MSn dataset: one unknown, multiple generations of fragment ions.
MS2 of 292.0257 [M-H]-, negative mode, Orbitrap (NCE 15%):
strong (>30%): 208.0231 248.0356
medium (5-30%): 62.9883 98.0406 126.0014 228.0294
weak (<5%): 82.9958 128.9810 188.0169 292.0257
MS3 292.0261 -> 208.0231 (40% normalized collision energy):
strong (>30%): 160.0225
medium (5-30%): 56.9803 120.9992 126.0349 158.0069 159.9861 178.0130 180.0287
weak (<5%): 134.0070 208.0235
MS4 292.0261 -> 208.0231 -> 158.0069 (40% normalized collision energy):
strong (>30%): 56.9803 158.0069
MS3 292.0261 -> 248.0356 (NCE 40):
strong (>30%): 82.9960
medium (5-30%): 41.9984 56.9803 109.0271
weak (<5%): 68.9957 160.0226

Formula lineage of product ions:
C11H9F3NO3S- -(C4H4S)-> C7H5F3NO3-
C11H9F3NO3S- -(CO2)-> C10H9F3NOS-
So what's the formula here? C11H10F3NO3S
2D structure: O=C(c1cccs1)N1CCC(C(=O)O)(C(F)(F)F)C1
